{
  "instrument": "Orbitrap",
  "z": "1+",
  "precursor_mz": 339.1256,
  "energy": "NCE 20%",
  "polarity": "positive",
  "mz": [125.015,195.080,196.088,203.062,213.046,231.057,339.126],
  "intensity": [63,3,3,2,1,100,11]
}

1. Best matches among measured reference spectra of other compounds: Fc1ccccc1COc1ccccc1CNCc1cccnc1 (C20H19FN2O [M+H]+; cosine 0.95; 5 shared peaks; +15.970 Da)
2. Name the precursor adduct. [M+H]+
3. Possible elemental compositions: C15H24F2O2S2 (-0.8 ppm), C20H19ClN2O (-0.8 ppm), C13H16ClFN8 (+3.8 ppm), C17H20ClFN2O2 (-4.2 ppm), C10H14N10O4 (-4.8 ppm); 36 CHNOPSFCl formulas within 5 ppm
4. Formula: C20H19ClN2O
5. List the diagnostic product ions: 125.015 = chlorobenzyl
6. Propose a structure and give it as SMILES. c1cccc(Cl)c1COc1ccccc1CNCc1ccncc1
